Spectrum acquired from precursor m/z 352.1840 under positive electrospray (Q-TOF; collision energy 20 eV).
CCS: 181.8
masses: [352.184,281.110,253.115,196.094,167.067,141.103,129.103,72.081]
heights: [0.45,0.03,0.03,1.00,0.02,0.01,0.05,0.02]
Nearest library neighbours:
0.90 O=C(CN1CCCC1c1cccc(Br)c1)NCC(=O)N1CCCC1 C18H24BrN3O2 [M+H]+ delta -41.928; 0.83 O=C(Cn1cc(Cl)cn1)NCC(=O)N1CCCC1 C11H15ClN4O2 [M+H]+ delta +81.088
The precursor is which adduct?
[M+H]+
What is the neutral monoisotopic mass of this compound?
351.1758
MolecularFormula:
C18H23F2N3O2
Output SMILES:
O=C(CN1CCCC1c1ccc(F)c(F)c1)NCC(=O)N1CCCC1
